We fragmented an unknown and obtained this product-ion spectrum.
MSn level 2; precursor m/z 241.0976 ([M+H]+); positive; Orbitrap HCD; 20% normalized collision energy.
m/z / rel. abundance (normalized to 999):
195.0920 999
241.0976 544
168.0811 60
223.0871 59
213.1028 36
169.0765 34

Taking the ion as [M+H]+, the neutral mass is 241.0976 - 1.0073 = 240.0903 Da.
Within 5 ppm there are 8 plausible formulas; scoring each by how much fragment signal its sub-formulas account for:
C6H14ClFN6O +0.7 ppm, 8%
C7H12N8S -1.0 ppm, 0%
C14H12N2O2 +1.9 ppm, 100%
C8H18Cl2N4 -2.2 ppm, 0%
The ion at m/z 195.0920 discriminates the candidates: C14H12N2O2 gives C13H11N2+, while C6H14ClFN6O offers no subformula.
Final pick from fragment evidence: C14H12N2O2, at +1.9 ppm, RDBE 10.
Diagnostic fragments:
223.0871 C14H11N2O+, loss of water (H2O)
213.1028 C13H13N2O+, loss of carbon monoxide (CO)
195.0920 C13H11N2+, loss of formic acid (or H2O + CO) (CH2O2)
Spectrum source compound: Nc1ccc(C=Cc2cccc(C(=O)O)n2)cc1, C14H12N2O2.
